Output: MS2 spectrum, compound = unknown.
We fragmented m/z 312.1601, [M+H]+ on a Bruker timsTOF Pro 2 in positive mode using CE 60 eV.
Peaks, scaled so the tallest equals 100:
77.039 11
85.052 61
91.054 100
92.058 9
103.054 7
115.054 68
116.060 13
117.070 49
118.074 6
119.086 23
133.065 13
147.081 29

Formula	C19H21NO3
Smiles	O=C(COc1ccc2c(c1)CCC2)NCCOc1ccccc1
